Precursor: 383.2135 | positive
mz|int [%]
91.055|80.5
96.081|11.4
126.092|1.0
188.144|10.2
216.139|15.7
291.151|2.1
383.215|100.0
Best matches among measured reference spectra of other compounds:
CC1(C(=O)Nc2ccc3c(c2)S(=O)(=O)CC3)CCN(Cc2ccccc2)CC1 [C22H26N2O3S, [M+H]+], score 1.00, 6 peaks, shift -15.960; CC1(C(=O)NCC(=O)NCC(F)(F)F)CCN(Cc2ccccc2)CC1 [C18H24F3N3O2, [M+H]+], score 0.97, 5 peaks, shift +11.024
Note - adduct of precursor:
[M+H]+
What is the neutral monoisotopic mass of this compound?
382.2057
Possible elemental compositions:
C16H27FN8S (-0.3 ppm), C23H27FN2O2 (+1.5 ppm), C15H26N8O4 (-3.9 ppm), C18H30N4O3S (+6.2 ppm), C15H28F2N4O5 (+9.0 ppm); 55 CHNOPSFCl formulas within 10 ppm
Predicted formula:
C23H27FN2O2
What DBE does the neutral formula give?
11
Compound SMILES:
CC1(C(=O)NC2COc3ccc(F)cc3C2)CCN(Cc2ccccc2)CC1
MS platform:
Bruker timsTOF Pro 2
Collision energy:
stepped 20/40/60 eV
CCS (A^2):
193.2
